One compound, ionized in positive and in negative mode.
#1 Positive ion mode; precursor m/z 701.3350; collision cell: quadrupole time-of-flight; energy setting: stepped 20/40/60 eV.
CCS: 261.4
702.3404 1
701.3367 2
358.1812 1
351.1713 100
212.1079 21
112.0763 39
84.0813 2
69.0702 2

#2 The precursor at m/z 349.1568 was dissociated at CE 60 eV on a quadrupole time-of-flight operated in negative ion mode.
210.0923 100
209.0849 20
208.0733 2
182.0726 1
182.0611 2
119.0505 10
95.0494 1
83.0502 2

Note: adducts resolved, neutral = 350.1639 from 701.3350 as [2M+H]+; 350.1641 from 349.1568 as [M-H]-.
Which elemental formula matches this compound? C21H22N2O3
Main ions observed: from the [2M+H]+ precursor, 351.1713 C21H23N2O3+, 212.1079 C14H14NO+, 112.0763 C6H10NO+
Structure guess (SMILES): O=C1CCCCC(C(=O)Nc2cccc(-c3ccc4c(c3)CCO4)c2)N1
